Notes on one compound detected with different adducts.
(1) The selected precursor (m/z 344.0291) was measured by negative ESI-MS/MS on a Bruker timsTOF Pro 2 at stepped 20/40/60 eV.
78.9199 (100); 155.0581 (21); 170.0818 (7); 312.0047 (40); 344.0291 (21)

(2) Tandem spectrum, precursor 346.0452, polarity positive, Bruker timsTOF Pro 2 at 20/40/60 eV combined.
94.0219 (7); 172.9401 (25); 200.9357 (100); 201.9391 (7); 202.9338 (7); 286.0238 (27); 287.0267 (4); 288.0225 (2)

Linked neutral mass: 345.0364 from 344.0291 as [M-H]-, 345.0379 from 346.0452 as [M+H]+
Provide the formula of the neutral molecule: C14H17BrFNO3
Fragment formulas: from the [M+H]+ precursor, 286.0238 C12H14BrFNO+, 200.9357 C7H3BrFO+, 172.9401 C6H3BrF+, 94.0219 C6H3F+
Resolved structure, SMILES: CCC(C)C(NC(=O)c1ccc(F)cc1Br)C(=O)OC
